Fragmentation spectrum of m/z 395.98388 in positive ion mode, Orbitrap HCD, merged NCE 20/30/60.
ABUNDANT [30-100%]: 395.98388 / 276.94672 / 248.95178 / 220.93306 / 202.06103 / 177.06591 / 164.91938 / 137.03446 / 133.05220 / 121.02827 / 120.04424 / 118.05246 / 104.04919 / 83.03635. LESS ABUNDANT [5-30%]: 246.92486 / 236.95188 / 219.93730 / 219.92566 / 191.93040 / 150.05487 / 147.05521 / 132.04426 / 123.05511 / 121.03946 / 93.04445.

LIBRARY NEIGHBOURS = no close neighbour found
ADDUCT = [M+H]+
FORMULA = C14H10IN3O3
RDBE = 11
GROUPS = amide; nitrile; benzene ring; furan
SMILES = N#Cc1ccccc1OCC(=O)NN=Cc1ccc(I)o1
NAME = 2-(2-cyanophenoxy)-N'-[(5-iodo-2-furyl)methylene]acetohydrazide
